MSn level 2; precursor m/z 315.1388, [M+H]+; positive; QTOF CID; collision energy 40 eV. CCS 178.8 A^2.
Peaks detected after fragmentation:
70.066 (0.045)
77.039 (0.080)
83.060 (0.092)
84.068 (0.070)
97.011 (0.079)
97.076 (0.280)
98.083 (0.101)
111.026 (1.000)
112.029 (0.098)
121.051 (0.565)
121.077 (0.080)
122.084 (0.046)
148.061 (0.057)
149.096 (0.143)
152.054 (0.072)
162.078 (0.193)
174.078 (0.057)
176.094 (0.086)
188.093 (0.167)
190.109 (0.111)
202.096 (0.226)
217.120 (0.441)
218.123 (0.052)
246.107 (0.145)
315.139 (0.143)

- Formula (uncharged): C15H18N6S
- Structure, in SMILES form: c1csc(CCN2CCN(c3ccc4nncn4n3)CC2)c1
